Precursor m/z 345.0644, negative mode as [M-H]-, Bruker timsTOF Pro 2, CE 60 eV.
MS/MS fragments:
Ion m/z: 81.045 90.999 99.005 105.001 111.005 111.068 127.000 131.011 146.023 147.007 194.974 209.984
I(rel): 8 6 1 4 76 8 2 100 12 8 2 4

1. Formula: C13H13F3N4O2S
2. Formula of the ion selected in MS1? C13H12F3N4O2S-
3. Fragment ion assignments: 131.011 C6H2F3-, 111.068 C4H7N4-, 111.005 C6HF2-, 90.999 C6F-, 81.045 C4H5N2-
4. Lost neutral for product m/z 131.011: C7H10N4O2S
5. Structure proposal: Cc1nnc(CNS(=O)(=O)c2cc(F)c(F)c(F)c2)n1C1CC1
